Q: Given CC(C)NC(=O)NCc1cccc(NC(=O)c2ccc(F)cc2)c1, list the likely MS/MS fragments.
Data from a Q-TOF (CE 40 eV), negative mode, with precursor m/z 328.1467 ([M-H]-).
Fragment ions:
msms <- data.frame(mzs = c(95.031, 118.030, 147.055, 227.075, 243.094, 269.073),
  intensities = c(50, 40, 4, 6, 100, 16))
CCS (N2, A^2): 180.6
